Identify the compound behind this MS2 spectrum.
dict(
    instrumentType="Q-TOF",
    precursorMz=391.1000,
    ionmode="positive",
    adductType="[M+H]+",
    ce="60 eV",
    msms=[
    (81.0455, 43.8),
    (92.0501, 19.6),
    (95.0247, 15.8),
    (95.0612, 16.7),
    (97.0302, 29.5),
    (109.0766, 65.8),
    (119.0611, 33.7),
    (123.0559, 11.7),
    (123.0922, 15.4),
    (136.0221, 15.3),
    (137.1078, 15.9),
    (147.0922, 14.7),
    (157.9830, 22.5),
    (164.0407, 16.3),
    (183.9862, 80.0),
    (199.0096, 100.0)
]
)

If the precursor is [M+H]+, then M = 391.1000 - 1.0073 = 390.0927 Da.
Considering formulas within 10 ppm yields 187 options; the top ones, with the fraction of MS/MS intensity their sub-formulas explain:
C15H14N6O7 +0.8 ppm, 94%
C16H18N6O2S2 -1.4 ppm, 100%
C10H17F3N6O5S -1.5 ppm, 100%
C12H15FN6O8 -2.1 ppm, 100%
C18H19ClN4O2S +2.6 ppm, 100%
Fragment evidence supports C18H19ClN4O2S and C16H18N6O2S2 equally; accepted formula C18H19ClN4O2S at +2.6 ppm with RDBE 11.
Assign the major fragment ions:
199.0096 C8H8ClN2S+, loss of C10H12N2O2
183.9862 C10H2NOS+, loss of C8H18ClN3O
119.0611 C7H7N2+, loss of C11H13ClN2O2S
109.0766 C6H9N2+, loss of C12H11ClN2O2S
95.0612 C5H7N2+, loss of C13H13ClN2O2S
92.0501 C6H6N+, loss of C12H14ClN3O2S
81.0455 C4H5N2+, loss of C14H15ClN2O2S
Fragments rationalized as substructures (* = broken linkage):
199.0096 *N(C)c1nc2cccc(Cl)c2s1
109.0766 *C(*)c1cnn(CC)c1
95.0612 *c1cnn(CC)c1
81.0455 *Cn1cc(*)cn1
Hence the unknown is CCn1cc(C2OCCC2C(=O)N(C)c2nc3cccc(Cl)c3s2)cn1, corresponding to C18H19ClN4O2S.
